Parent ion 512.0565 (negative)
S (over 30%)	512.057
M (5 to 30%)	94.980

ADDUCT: [M+Cl]-
FORMULA: C21H15F4N5O2S
INSTRUMENT: Orbitrap ID-X
COLLISION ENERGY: 15% (normalized)
